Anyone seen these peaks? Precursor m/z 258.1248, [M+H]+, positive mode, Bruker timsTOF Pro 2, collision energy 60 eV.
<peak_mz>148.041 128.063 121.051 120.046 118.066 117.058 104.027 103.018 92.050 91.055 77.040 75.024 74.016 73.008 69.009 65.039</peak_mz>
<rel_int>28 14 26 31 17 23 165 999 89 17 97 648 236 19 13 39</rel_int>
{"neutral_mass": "257.1164", "precursor_ion": "C14H16N3O2+", "fragments": "103.018 C7H3O+, 75.024 C6H3+, 74.016 C6H2+", "diagnostic_ions": "77.040 = phenyl", "formula": "C14H15N3O2", "rdbe": "9", "groups": "amide, benzene ring", "smiles": "O=C(NC1CCCC1)c1ccc(-c2ncno2)cc1", "name": "N-cyclopentyl-4-(1,2,4-oxadiazol-5-yl)benzamide"}
